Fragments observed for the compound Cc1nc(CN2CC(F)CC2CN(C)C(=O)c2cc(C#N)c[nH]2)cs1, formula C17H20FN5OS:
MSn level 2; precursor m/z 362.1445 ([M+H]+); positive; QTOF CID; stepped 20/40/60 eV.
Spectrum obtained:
strong [30-100%]: 112.022,213.086,362.145
medium [5-30%]: 70.995,193.080,244.128
weak [0-5%]: 230.038
Collision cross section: 185.8
